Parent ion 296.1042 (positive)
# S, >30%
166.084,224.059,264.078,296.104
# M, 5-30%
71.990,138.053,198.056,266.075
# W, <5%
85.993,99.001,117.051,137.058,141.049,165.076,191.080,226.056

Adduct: [M+H]+
Candidate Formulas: C11H16F3N3OS (+1.0 ppm), C15H18ClNO3 (-2.0 ppm), C8H14F5N3O3 (+4.7 ppm), C11H19F2N3S2 (-6.5 ppm), C7H16F3N3O6 (-7.4 ppm); 35 CHNOPSFCl formulas within 10 ppm
Formula: C11H16F3N3OS
Smiles: COCc1nsc(N2CCCC(CC(F)(F)F)C2)n1
Instrument: Bruker timsTOF Pro 2
Collision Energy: 20/40/60 eV combined
Ccs: 158.4
